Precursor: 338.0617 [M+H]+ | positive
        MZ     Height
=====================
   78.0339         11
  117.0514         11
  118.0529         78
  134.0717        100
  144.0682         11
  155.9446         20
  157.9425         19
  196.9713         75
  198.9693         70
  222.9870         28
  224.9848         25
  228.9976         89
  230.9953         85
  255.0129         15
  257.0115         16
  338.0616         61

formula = C13H16BrN5O
fragments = 228.9976 C8H10BrN2O+; 134.0717 C7H8N3+; 118.0529 C7H6N2+
groups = methoxy; pyridine; pyrrolidine; aryl bromide
name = 3-bromo-2-[(2S,4R)-4-methoxy-2-(3-methyl-1H-1,2,4-triazol-5-yl)pyrrolidin-1-yl]pyridine
smiles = COC1CC(c2nc(C)n[nH]2)N(c2ncccc2Br)C1
instrument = Bruker timsTOF Pro 2
collision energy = stepped 20/40/60 eV
ccs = 163.9
